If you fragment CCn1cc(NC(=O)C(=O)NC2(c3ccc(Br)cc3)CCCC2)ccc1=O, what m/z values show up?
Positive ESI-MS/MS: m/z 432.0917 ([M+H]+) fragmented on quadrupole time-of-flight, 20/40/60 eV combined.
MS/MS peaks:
        MZ       Int.      label
  119.0245         15   C6H3N2O+
  137.0354         44  C6H5N2O2+
  165.0667        100  C8H9N2O2+
  168.9653          6    C7H6Br+
  210.0880         13 C9H12N3O3+
  223.0123          4  C11H12Br+
  432.0928         84 C20H23BrN3O3+
